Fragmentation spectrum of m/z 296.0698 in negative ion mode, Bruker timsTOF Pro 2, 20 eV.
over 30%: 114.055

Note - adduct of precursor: [M-H]-. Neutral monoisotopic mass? 297.0768. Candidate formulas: C14H16ClNO4 (+1.0 ppm), C13H8FN7O (-1.2 ppm), C11H18F2NO2PS (+2.3 ppm), C12H15ClF3NO2 (+9.2 ppm), C14H17Cl2N3 (-9.7 ppm); 45 CHNOPSFCl formulas within 10 ppm. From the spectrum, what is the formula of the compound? C14H16ClNO4. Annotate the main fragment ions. 114.055 C5H8NO2-. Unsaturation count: 7. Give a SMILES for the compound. COc1ccc(CC(=O)N(CC(=O)O)C2CC2)c(Cl)c1.
